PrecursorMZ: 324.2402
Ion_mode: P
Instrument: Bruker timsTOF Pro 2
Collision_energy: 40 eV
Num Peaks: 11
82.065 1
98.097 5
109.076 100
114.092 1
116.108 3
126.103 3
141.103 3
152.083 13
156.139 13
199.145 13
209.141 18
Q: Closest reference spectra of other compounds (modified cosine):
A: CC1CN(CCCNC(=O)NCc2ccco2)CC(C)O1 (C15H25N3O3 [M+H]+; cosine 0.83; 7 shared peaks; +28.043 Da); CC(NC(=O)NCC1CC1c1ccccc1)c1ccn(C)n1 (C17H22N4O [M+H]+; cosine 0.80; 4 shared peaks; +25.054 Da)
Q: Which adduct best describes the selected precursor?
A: [M+H]+
Q: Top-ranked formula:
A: C16H29N5O2
Q: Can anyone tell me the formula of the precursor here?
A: C16H30N5O2+
Q: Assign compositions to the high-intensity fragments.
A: 209.141 C10H17N4O+, 199.145 C10H19N2O2+, 156.139 C9H18NO+, 152.083 C7H10N3O+, 126.103 C6H12N3+, 109.076 C6H9N2+, 98.097 C6H12N+
Q: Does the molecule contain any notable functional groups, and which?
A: tertiary amine, urea, morpholine, pyrazole
Q: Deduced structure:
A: CC1CN(C(C)CNC(=O)NCCc2cnn(C)c2)CC(C)O1
